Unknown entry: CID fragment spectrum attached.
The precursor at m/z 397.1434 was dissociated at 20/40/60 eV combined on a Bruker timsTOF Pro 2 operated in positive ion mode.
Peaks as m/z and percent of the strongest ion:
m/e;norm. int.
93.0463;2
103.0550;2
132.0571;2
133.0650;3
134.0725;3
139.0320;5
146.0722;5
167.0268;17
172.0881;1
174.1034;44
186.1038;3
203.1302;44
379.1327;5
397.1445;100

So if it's [M+H]+, the molecule itself is 397.1434 - 1.0073 = 396.1361 Da.
Taking C21H21ClN4O2 from the 159 candidates at 10 ppm (+2.1 ppm error, RDBE 13).
Interpreting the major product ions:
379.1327 C21H20ClN4O+, loss of water (H2O)
174.1034 C10H12N3+, loss of C11H10ClNO2
167.0268 C9H8ClO+, loss of C12H14N4O
146.0722 C8H8N3+, loss of C13H14ClNO2
139.0320 C8H8Cl+, loss of C13H14N4O2
Structure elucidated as O=C(Cc1cc(Cl)cc2c1OCC2)N1CCCC(c2nnc3ccccn23)C1; its formula is C21H21ClN4O2.
